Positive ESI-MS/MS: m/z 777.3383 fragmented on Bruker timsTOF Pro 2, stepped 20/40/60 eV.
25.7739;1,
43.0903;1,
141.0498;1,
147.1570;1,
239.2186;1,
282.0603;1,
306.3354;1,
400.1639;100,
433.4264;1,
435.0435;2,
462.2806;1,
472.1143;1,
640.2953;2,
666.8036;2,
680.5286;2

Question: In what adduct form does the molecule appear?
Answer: [2M+Na]+
Question: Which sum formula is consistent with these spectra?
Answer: C22H23N3O3
